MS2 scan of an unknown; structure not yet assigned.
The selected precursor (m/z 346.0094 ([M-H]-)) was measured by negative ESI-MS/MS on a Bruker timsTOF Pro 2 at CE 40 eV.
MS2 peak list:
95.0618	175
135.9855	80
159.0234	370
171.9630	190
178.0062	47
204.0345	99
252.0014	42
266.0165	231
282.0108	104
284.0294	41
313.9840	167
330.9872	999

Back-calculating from [M-H]-, 346.0094 + 1.0073 yields a neutral mass of 347.0167 Da.
Accurate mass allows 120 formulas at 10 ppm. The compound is C12H14ClN3O3S2 (+0.5 ppm, 7 rings plus double bonds).
Peak-by-peak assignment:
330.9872 C11H10ClN3O3S2-, loss of a methyl radical (CH3)
313.9840 C11H9ClN3O2S2-, loss of CH4O
282.0108 C11H9ClN3O2S-, loss of CH4OS
266.0165 C11H9ClN3OS-, loss of CH4O2S
171.9630 C6H3ClNOS-, loss of C6H10N2O2S
159.0234 C5H7N2O2S-, loss of C7H6ClNOS
95.0618 C5H7N2-, loss of C7H6ClNO3S2
Fragment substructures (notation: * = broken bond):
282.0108 *c1c(Cl)cccc1NS(=O)(=O)c1cnn(CC)c1
171.9630 *Nc1cccc(Cl)c1S(*)=O
159.0234 *S(=O)(=O)c1cnn(CC)c1
95.0618 *c1cnn(CC)c1
On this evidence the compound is N-(3-chloro-2-methanesulfinylphenyl)-1-ethyl-1H-pyrazole-4-sulfonamide (C12H14ClN3O3S2), SMILES CCn1cc(S(=O)(=O)Nc2cccc(Cl)c2S(C)=O)cn1.
